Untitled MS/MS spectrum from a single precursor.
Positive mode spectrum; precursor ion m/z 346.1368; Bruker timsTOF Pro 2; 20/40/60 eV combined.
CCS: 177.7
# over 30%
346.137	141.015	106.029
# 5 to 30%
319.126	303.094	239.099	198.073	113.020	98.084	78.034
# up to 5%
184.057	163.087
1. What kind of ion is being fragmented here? [M+H]+
2. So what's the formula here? C18H17F2N3O2
3. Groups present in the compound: amide; tertiary amine; nitrile; benzene ring; furan; aryl fluoride
4. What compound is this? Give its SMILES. N#Cc1ccc(CN2CCCN(C(=O)c3ccc(F)cc3F)CC2)o1
5. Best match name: 5-{[4-(2,4-difluorobenzoyl)-1,4-diazepan-1-yl]methyl}furan-2-carbonitrile
